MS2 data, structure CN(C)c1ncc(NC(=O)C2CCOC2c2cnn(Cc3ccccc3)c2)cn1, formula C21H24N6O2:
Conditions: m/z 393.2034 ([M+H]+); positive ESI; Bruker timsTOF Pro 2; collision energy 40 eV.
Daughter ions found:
165.078; 1.00 C7H9N4O+ / 91.055; 0.54 C7H7+ / 163.062; 0.11 C7H7N4O+ / 150.054; 0.07 C8H8NO2+ / 137.077; 0.03 / 122.035; 0.02 C5H4N3O+ / 301.141; 0.02 C14H17N6O2+
CCS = 195.0
